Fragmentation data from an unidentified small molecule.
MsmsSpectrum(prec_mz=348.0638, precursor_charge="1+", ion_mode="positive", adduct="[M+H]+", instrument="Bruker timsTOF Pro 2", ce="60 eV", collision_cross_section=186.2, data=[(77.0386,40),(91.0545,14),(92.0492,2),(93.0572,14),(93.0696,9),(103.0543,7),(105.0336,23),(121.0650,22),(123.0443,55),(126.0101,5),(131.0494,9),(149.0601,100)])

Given [M+H]+, one obtains M = 348.0638 - 1.0073 = 347.0565 Da.
Elemental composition C17H14ClNO5 (+1.4 ppm, RDBE 11), picked from 105 formulas within 10 ppm.
Major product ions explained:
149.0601 C9H9O2+, loss of C8H6ClNO3
131.0494 C9H7O+, loss of C8H8ClNO4
123.0443 C7H7O2+, loss of C10H8ClNO3
121.0650 C8H9O+, loss of C9H6ClNO4
105.0336 C7H5O+, loss of C10H10ClNO4; benzoyl
93.0696 C7H9+, loss of C10H6ClNO5
93.0572 C6H7N+, loss of C11H8ClO5
91.0545 C7H7+, loss of C10H8ClNO5; benzyl/tropylium
77.0386 C6H5+, loss of C11H10ClNO5; phenyl
Structural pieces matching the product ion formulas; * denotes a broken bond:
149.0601 *Cc1ccc2c(c1)OCCO2
123.0443 *c1cc(*)cc(C(=O)O)c1
All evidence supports C17H14ClNO5 with the connectivity O=C(Cc1ccc2c(c1)OCCO2)Nc1cc(Cl)cc(C(=O)O)c1.
